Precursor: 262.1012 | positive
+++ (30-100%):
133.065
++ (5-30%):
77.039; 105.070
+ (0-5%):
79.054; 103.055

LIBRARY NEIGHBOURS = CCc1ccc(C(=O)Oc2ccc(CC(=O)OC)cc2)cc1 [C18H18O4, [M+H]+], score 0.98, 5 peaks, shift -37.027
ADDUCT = [M+H]+
FORMULA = C13H15N3OS
SMILES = CCc1nnc(NCc2ccc3c(c2)CCO3)s1
INSTRUMENT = Bruker timsTOF Pro 2
COLLISION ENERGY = 20/40/60 eV combined
CCS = 160.1
